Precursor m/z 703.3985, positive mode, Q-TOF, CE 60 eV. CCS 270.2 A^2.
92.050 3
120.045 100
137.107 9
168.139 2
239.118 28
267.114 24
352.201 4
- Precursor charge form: [2M+H]+
- Mass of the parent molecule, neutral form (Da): 351.1947
- Molecular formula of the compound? C21H25N3O2
- Structural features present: amide; benzene ring; pyridine; piperidine
- Canonical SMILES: Cc1ccc(N(CC(=O)N2CCCCC2)C(=O)c2ccc(C)nc2)cc1
- Name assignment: 6-methyl-N-(4-methylphenyl)-N-[2-oxo-2-(piperidin-1-yl)ethyl]pyridine-3-carboxamide
